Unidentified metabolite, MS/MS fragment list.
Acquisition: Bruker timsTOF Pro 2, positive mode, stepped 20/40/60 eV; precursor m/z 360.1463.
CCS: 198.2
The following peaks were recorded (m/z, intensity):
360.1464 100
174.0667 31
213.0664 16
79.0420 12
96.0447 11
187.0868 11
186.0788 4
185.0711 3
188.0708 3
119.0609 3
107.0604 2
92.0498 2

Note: [M+H]+ assumed; M = 360.1463 - 1.0073 = 359.1390 Da.
Taking C20H17N5O2 from the 68 candidates at 10 ppm (+2.2 ppm error, RDBE 15).
Which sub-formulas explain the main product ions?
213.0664 C12H9N2O2+, loss of C8H9N3
187.0868 C11H11N2O+, loss of C9H7N3O
174.0667 C9H8N3O+, loss of C11H10N2O
96.0447 C5H6NO+, loss of C15H12N4O
79.0420 C5H5N+, loss of C15H13N4O2
Spectrum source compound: Cn1ncc(C(=O)Nc2ccc(Oc3ccncc3)cc2)c1-n1cccc1, C20H17N5O2.
